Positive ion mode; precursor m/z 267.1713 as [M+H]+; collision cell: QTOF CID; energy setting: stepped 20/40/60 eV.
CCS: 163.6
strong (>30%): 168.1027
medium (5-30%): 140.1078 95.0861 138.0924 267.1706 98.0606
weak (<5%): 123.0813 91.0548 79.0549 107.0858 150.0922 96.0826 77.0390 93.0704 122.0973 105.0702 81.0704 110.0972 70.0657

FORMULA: C14H22N2O3
SMILES: O=C(NC1C2COCC21)N1CCC(C2CCOC2)C1
